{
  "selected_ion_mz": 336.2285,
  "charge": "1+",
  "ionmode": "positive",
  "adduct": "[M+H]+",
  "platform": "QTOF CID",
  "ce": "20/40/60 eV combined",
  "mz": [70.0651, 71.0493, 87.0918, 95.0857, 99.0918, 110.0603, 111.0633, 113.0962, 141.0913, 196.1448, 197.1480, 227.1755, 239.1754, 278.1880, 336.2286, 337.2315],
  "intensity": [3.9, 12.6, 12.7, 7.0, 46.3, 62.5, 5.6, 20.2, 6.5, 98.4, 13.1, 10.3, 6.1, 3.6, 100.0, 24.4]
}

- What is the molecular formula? C18H29N3O3
- Functional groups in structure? amide, tertiary amine, piperazine
- Name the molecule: 1-[(4,5-dimethyl-1,3-oxazol-2-yl)methyl]-4-(2-ethyloxane-3-carbonyl)piperazine
- What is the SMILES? C1CCOC(CC)C1C(=O)N1CCN(Cc2nc(C)c(C)o2)CC1
